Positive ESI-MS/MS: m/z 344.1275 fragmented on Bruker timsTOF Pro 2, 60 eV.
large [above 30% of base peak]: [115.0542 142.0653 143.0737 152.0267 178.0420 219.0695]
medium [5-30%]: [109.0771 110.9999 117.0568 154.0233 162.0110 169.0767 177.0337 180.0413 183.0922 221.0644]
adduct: [M+H]+
formula: C17H18ClN5O
smiles: Cc1nn(-c2ccc(Cl)cc2)c(C)c1CNc1nnc(C2CC2)o1
